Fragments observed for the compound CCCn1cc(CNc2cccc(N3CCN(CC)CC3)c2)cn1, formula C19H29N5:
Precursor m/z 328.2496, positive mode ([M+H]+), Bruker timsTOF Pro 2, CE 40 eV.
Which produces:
strong (>30%): 81.046 123.092
medium (5-30%): 189.127 206.166 218.166
weak (<5%): 147.092 257.177 328.251
CCS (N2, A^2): 191.6
